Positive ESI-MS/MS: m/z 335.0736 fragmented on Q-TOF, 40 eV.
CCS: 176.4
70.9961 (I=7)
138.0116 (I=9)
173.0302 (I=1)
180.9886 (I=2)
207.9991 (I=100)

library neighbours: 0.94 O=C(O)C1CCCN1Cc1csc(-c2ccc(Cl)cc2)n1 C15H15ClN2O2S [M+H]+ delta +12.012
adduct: [M+H]+
formula: C15H15ClN4OS
fragments: 207.9991 C10H7ClNS+
groups: tertiary amine, benzene ring, thiazole, aryl chloride
smiles: Cc1nc(CN(C)Cc2csc(-c3ccc(Cl)cc3)n2)no1
